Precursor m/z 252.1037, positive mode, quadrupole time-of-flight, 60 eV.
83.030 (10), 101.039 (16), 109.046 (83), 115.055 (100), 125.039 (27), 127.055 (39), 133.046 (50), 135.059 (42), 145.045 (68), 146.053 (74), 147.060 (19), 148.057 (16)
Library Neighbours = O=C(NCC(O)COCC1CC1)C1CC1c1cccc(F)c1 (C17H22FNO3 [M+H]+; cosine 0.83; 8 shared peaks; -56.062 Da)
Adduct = [M+H]+
Formula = C13H14FNO3
Fragments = 146.053 C10H7F+; 145.045 C10H6F+; 109.046 C7H6F+
Diagnostic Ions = 109.046 = fluorobenzyl
Groups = carboxylic acid, amide, benzene ring, pyrrolidine, aryl fluoride
Name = rac-(3R,4S)-1-acetyl-4-(3-fluorophenyl)pyrrolidine-3-carboxylic acid
Smiles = CC(=O)N1CC(C(=O)O)C(c2cccc(F)c2)C1
